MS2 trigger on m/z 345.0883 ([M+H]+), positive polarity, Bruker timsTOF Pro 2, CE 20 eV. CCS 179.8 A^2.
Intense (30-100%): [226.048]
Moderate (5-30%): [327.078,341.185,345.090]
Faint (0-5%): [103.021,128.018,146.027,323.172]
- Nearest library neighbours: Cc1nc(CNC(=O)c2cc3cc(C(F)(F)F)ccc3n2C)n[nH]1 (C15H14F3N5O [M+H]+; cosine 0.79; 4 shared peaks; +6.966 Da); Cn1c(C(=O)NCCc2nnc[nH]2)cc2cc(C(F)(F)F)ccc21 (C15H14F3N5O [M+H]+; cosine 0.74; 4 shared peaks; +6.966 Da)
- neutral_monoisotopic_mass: 344.0806
- Formulas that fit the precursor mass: C15H15F3N2O2S (+1.1 ppm), C20H18ClFS (+2.5 ppm), C12H13F5N2O4 (+4.3 ppm); 109 CHNOPSFCl formulas within 10 ppm
- Which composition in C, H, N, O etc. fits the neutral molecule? C15H15F3N2O2S
- Product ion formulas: 327.078 C15H14F3N2OS+; 226.048 C11H7F3NO+
- In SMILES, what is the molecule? C1CC(NC(=O)c2cc3cc(C(F)(F)F)ccc3n2C)CS1=O
